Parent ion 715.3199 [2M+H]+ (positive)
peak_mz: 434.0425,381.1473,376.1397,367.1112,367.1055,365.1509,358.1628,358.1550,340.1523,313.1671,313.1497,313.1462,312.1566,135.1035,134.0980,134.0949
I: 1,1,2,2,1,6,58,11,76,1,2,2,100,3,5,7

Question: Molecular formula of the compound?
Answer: C18H22F3NO3
Question: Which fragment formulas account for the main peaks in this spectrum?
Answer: 358.1628 C18H23F3NO3+, 340.1523 C18H21F3NO2+, 312.1566 C17H21F3NO+, 134.0949 C9H12N+
Question: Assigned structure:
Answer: CC(CNC(=O)C1CCCC(C(F)(F)F)C1)(C(=O)O)c1ccccc1
Question: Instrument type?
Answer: Bruker timsTOF Pro 2
Question: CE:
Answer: 40 eV
Question: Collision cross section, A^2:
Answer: 255.6
